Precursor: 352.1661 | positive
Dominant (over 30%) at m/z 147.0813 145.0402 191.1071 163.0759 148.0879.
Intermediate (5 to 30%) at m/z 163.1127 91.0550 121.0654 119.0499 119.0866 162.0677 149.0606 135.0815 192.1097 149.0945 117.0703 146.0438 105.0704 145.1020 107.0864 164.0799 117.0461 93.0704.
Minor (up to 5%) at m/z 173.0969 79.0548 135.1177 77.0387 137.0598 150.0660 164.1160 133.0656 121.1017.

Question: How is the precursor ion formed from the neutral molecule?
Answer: [M+H]+
Question: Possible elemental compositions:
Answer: C20H21N3O3 (+1.5 ppm), C8H21F4N9S (+3.3 ppm), C12H25F4N3O2S (-4.4 ppm), C15H27F2N3S2 (-7.5 ppm), C10H22ClF4N7 (+7.7 ppm); 53 CHNOPSFCl formulas within 10 ppm
Question: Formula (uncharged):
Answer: C20H21N3O3
Question: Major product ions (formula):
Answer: 191.1071 C12H15O2+; 147.0813 C10H11O+; 145.0402 C8H5N2O+
Question: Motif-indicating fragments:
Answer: 91.0550 = benzyl/tropylium
Question: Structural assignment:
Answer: c1(OCC)cc2c(cc1CNC(=O)c1ccc3[nH]cnc3c1)OC(C)C2
Question: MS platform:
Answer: Bruker timsTOF Pro 2
Question: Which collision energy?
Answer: 40 eV
Question: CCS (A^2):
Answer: 190.7
